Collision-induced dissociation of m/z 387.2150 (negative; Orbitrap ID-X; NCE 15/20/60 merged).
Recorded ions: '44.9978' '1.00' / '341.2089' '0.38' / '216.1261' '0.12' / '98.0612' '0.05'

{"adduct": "[M+HCOO]-", "formula": "C18H26N6O", "fragments": "341.2089 C18H25N6O-; 216.1261 C11H14N5-; 98.0612 C5H8NO-", "neutral_losses": "CH2O2 (formic acid from the adduct) to 341.2089", "smiles": "C1CN(C(=O)C2CCC2)CCN1c1cc(CCC)n2c(C)nnc2n1", "name": "1-CYCLOBUTANECARBONYL-4-{3-METHYL-5-PROPYL-[1,2,4]TRIAZOLO[4,3-A]PYRIMIDIN-7-YL}PIPERAZINE"}
